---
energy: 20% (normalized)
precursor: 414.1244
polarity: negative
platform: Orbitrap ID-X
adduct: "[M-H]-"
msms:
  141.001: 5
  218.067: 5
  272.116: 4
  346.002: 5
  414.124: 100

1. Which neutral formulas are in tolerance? C11H23ClFN9O3S (-0.1 ppm), C19H27ClFN3S2 (-0.5 ppm), C19H21N5O4S (+0.6 ppm); 90 CHNOPSFCl formulas within 5 ppm
2. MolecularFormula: C19H21N5O4S
3. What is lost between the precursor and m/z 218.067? C10H12O2S
4. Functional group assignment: amide, sulfone, benzene ring, pyrazole
5. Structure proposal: CCC(CS(=O)(=O)c1ccccc1)NC(=O)c1cnn(-c2ccc(=O)[nH]n2)c1C
6. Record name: N-[1-(benzenesulfonyl)butan-2-yl]-5-methyl-1-(6-oxo-1,6-dihydropyridazin-3-yl)-1H-pyrazole-4-carboxamide
